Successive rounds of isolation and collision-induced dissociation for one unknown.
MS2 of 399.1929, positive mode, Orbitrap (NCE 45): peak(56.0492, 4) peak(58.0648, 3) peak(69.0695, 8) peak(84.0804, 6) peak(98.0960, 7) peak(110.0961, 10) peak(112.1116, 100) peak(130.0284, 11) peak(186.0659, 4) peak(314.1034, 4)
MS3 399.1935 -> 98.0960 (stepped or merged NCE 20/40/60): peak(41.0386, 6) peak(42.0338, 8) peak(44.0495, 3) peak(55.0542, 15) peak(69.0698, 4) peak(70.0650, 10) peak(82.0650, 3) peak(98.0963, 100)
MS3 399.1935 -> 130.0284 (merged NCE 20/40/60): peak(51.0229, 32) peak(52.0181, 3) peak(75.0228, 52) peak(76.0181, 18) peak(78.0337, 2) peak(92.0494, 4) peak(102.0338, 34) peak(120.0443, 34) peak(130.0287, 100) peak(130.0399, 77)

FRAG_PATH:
C23H23N6O+ -(C17H11N5O)-> C6H12N+
C23H23N6O+ -(C15H19N5)-> C8H4NO+
adduct: [M+H]+
formula: C23H22N6O
name: 4-(3-{1-[2-(PIPERIDIN-1-YL)ETHYL]-1H-1,3-BENZODIAZOL-5-YL}-1,2,4-OXADIAZOL-5-YL)BENZONITRILE
smiles: N#Cc1ccc(-c2nc(-c3ccc4c(c3)ncn4CCN3CCCCC3)no2)cc1
